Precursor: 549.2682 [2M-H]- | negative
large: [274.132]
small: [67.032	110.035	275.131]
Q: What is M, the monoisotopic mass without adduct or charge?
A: 275.1382
Q: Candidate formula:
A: C13H17N5O2
Q: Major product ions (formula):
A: 274.132 C13H16N5O2-
Q: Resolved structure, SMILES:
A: O=C(NCC1CCOC1c1ccnn1C)c1cc[nH]n1
Q: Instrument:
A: Bruker timsTOF Pro 2
Q: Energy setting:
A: 20/40/60 eV combined
Q: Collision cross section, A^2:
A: 230.0
